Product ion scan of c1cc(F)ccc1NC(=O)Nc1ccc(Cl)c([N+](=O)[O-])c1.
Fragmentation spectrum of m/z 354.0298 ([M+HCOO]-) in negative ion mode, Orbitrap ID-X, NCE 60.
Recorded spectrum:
# s 30-100%
170.9965 [C6H4ClN2O2-], 45.9930 [NO2-]
# m 5-30%
140.9985
# w 0-5%
110.0409 [C6H5FN-], 123.9957 [C6H3ClN-]
